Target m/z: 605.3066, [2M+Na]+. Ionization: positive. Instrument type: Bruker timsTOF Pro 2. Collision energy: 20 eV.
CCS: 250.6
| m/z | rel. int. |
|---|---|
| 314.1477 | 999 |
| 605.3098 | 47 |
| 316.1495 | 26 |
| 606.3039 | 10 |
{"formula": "C15H21N3O3", "precursor_ion": "C30H42N6NaO6+"}
